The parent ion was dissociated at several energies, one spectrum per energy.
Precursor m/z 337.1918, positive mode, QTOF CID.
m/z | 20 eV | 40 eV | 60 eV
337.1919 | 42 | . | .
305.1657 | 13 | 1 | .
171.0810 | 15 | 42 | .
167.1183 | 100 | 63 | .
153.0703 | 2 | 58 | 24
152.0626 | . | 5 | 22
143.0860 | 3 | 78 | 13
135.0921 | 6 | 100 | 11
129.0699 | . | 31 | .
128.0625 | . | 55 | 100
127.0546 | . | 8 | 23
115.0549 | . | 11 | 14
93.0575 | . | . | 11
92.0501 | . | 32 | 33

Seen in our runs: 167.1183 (C9H15N2O+) tops the low-energy scan, 128.0625 (C10H8+) tops the high-energy scan.
1. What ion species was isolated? [M+H]+
2. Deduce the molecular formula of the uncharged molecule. C21H24N2O2
3. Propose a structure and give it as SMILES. COCCN(Cc1ccccn1)C(=O)C1CC12CCc1ccccc12
4. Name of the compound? N-(2-methoxyethyl)-N-[(pyridin-2-yl)methyl]-2',3'-dihydrospiro[cyclopropane-1,1'-indene]-3-carboxamide
